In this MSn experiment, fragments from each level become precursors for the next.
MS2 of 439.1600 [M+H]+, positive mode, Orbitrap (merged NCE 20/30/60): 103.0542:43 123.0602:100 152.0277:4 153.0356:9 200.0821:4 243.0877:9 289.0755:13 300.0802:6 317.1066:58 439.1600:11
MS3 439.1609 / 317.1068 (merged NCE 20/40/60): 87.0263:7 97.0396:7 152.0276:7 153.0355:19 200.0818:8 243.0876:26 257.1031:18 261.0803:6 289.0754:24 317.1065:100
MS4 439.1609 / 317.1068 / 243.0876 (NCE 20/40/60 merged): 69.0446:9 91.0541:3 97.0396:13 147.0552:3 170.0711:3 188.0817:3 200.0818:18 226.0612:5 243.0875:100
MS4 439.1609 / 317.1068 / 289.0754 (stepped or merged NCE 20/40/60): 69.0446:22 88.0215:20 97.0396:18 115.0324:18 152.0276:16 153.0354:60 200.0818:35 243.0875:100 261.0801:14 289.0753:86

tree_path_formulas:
C23H24FN4O2S+, minus C8H7F gives C15H17N4O2S+, minus C3H6S gives C12H11N4O2+
C23H24FN4O2S+, minus C8H7F gives C15H17N4O2S+, minus C2H4 gives C13H13N4O2S+
formula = C23H23FN4O2S
class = Benzenoids > Benzene and substituted derivatives > Benzoic acids and derivatives
smiles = C1CSCCN1c1nccnc1Oc1ccc(C(=O)NC(C)c2ccc(F)cc2)cc1
